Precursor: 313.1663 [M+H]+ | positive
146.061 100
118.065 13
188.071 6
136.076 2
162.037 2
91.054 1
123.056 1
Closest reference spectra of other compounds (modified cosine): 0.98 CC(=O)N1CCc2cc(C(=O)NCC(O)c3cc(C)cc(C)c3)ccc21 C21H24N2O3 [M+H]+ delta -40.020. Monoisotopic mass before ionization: 312.1586. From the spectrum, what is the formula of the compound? C17H20N4O2. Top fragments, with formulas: 188.071 C11H10NO2+; 146.061 C9H8NO+; 118.065 C8H8N+. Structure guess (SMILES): CC(=O)N1CCc2cc(C(=O)Nc3c(C)c(C)nn3C)ccc21. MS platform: Orbitrap ID-X. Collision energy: NCE 60%.
